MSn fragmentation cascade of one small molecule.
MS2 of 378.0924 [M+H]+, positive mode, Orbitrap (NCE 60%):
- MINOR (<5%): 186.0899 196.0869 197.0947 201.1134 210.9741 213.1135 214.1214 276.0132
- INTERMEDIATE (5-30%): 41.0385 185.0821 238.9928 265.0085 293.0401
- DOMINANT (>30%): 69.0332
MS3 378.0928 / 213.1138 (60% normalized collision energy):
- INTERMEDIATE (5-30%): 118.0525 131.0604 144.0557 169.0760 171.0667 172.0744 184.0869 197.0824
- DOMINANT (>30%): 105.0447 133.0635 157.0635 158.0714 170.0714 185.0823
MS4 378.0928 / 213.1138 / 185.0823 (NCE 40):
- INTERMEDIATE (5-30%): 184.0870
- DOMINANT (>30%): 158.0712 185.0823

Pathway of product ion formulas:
C16H21BrN5O+, minus C4H8BrNO gives C12H13N4+, minus C2H4 gives C10H9N4+
Composition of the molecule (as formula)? C16H20BrN5O
Inferred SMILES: NC1CCCN(c2c(Br)cnc3[nH]cc(NC(=O)C4CC4)c23)C1
